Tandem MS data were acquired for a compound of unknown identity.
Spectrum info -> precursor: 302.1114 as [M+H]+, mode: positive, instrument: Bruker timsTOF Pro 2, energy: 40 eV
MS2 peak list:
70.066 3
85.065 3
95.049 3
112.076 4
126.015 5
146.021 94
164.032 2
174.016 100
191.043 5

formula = C13H14F3N3O2
groups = amide, lactam, pyridine, trifluoromethyl
smiles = CC1NC(=O)CCC1NC(=O)c1cncc(C(F)(F)F)c1
name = N-(2-methyl-6-oxopiperidin-3-yl)-5-(trifluoromethyl)pyridine-3-carboxamide
